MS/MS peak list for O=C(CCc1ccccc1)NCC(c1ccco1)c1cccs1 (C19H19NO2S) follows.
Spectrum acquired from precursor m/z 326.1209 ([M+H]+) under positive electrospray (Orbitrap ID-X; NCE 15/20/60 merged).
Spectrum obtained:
177.0368:100.0 (C10H9OS+) / 105.0696:60.2 (C8H9+) / 109.0104:58.8 (C6H5S+) / 150.0912:53.9 (C9H12NO+) / 126.0370:21.4 (C6H8NS+) / 110.0598:15.5 (C6H8NO+) / 133.0646:13.8 (C9H9O+) / 91.0539:13.4 (C7H7+) / 258.0949:12.1 (C15H16NOS+) / 115.0540:10.9 (C9H7+) / 93.0332:10.8 (C6H5O+) / 242.1178:8.6 (C15H16NO2+) / 82.0648:5.3 (C5H8N+) / 134.0182:4.7 (C8H6S+) / 149.0418:4.7 (C9H9S+)
